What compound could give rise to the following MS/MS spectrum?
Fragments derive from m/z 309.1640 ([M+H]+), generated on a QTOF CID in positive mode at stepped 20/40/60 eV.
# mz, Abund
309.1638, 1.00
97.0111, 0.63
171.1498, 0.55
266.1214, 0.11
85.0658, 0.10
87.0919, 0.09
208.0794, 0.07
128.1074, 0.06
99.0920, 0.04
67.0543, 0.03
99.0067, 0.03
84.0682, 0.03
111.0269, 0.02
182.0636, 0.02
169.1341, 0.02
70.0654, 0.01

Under [M+H]+, neutral M equals 309.1640 - 1.0073 = 308.1567 Da.
Of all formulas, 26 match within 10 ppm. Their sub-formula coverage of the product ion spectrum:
C13H25FN2O3S -0.9 ppm, 82%
C16H24N2O2S +2.8 ppm, 93%
C11H25ClN6S +5.6 ppm, 57%
C9H21FN8OS +7.8 ppm, 93%
Parsimony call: C16H24N2O2S (+2.8 ppm, RDBE 6) beats C9H21FN8OS, which covers the fragments equally but needs more heteroatom kinds.
Sub-formulas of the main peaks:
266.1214 C14H20NO2S+, loss of C2H5N
208.0794 C11H14NOS+, loss of C5H11NO
171.1498 C9H19N2O+, loss of C7H6OS
128.1074 C7H14NO+, loss of C9H11NOS
97.0111 C5H5S+, loss of C11H20N2O2
87.0919 C4H11N2+, loss of C12H14O2S
85.0658 C5H9O+, loss of C11H16N2OS
Assigned: 1-{4-[(oxolan-2-yl)methyl]piperazin-1-yl}-3-(thiophen-2-yl)propan-1-one / C16H24N2O2S / O=C(CCc1cccs1)N1CCN(CC2CCCO2)CC1
Isomers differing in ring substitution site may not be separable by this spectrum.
